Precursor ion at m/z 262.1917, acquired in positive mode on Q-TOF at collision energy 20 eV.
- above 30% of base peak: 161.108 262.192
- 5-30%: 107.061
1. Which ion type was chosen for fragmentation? [M+H]+
2. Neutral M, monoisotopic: 261.1841
3. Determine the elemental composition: C15H23N3O
4. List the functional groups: alcohol; secondary amine; pyridine; piperidine
5. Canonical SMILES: OC1CCC(NC2CCN(c3ccccn3)CC2)C1
